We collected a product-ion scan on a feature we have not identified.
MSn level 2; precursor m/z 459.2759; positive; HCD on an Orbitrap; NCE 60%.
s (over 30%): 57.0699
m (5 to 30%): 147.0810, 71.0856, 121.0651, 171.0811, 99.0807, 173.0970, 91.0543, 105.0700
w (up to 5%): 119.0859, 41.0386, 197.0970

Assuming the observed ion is [M+H]+, M is 459.2759 - 1.0073 = 458.2686 Da.
My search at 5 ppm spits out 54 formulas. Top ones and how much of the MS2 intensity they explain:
C28H34N4O2 +1.0 ppm, 100%
C25H35FN4O3 -1.5 ppm, 100%
C28H42OS2 +2.0 ppm, 100%
C27H38O6 +3.9 ppm, 100%
Parsimony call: C27H38O6 (+3.9 ppm, RDBE 9) beats C28H34N4O2, which covers the fragments equally but needs more heteroatom kinds.
Product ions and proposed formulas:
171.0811 C12H11O+, loss of C15H28O5
147.0810 C10H11O+, loss of C17H28O5
121.0651 C8H9O+, loss of C19H30O5
71.0856 C5H11+, loss of C22H28O6
57.0699 C4H9+, loss of C23H30O6; butyl cation
Annotation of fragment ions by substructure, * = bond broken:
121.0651 *CC1=CC(=O)C=CC1(*)C
71.0856 *CC(C)(C)C
57.0699 *C(C)(C)C
These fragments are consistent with prednisolone tebutate, C27H38O6 (CC(C)(C)CC(=O)OCC(=O)C1(O)CCC2C3CCC4=CC(=O)C=CC4(C)C3C(O)CC21C).
Into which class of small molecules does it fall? Pregnane steroids
